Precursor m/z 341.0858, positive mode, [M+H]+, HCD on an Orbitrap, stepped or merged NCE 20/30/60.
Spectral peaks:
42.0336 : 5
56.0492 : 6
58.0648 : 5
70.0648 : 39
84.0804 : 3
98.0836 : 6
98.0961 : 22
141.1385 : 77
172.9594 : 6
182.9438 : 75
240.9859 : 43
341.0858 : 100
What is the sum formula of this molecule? C15H21BrN2O2
Structure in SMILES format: CC(CN1CCN(C)CC1)OC(=O)c1cccc(Br)c1
Name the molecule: 1-(4-methylpiperazin-1-yl)propan-2-yl 3-bromobenzoate
